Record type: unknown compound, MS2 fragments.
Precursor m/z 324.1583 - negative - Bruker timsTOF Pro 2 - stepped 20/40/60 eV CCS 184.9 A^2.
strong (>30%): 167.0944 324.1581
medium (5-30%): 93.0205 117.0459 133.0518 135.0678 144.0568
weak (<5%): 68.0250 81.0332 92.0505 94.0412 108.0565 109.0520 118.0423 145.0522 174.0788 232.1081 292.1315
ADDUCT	[M-H]-
FORMULA	C16H19N7O
SMILES	COC1CC(c2ncn[nH]2)N(Cc2cnn(-c3ccccc3)n2)C1
